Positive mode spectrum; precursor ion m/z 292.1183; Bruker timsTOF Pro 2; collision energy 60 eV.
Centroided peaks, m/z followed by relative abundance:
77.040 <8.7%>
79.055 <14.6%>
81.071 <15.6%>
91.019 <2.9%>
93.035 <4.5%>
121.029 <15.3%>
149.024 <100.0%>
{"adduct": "[M+H]+", "precursor_ion": "C15H18NO5+", "diagnostic_ions": "77.040 = phenyl", "formula": "C15H17NO5", "smiles": "C(=O)(O)C1CCC(NC(=O)c2cccc3c2OCO3)CC1"}
